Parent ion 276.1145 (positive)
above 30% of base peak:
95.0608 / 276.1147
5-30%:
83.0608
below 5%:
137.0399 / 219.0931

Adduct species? [M+H]+
Molecule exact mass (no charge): 275.1070
What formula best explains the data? C14H14FN3O2
Product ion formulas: 95.0608 C5H7N2+, 83.0608 C4H7N2+
Propose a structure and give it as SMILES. Cn1cc(CNC(=O)C2Cc3cc(F)ccc3O2)cn1
What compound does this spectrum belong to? 5-fluoro-N-[(1-methyl-1H-pyrazol-4-yl)methyl]-2,3-dihydro-1-benzofuran-2-carboxamide
Instrument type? Bruker timsTOF Pro 2
Which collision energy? 20 eV
Collision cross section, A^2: 166.2
